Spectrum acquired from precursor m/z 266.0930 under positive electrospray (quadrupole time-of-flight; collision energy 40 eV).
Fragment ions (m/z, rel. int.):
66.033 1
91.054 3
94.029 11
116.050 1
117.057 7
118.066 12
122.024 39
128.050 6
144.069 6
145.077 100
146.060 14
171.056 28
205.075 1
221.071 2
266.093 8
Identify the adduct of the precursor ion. [M+H]+
Monoisotopic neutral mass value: 265.0851
What's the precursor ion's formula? C15H12N3O2+
Major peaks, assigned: 171.056 C10H7N2O+; 145.077 C9H9N2+; 128.050 C9H6N+; 122.024 C6H4NO2+; 94.029 C5H4NO+
What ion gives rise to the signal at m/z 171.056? C10H7N2O+
Interpret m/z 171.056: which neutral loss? C5H5NO
Molecular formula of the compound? C15H11N3O2
Ring/double-bond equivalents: 12
Substructure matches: amide, phenol, benzene ring, pyridine
What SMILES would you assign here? O=C(Nc1cnc2ccccc2c1)c1ccc(O)nc1
